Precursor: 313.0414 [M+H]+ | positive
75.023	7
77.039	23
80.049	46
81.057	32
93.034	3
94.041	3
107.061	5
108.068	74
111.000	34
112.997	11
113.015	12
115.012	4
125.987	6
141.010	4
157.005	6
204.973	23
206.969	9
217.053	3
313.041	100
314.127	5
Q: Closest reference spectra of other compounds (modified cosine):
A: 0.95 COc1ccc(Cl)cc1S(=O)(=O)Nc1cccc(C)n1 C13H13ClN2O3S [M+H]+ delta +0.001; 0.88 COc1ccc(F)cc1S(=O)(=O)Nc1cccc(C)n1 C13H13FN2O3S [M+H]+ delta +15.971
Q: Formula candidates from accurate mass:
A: C13H13ClN2O3S (+1.9 ppm), C8H13FN4O4S2 (-6.7 ppm), C11H12ClF3N2OS (+9.7 ppm); 92 CHNOPSFCl formulas within 10 ppm
Q: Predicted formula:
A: C13H13ClN2O3S
Q: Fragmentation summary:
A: 204.973 C7H6ClO3S+, 111.000 C6H4Cl+, 108.068 C6H8N2+, 80.049 C5H6N+, 77.039 C6H5+
Q: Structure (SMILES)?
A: COc1ccc(Cl)cc1S(=O)(=O)Nc1cc(C)ccn1
Q: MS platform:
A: Bruker timsTOF Pro 2
Q: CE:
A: stepped 20/40/60 eV
Q: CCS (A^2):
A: 166.9
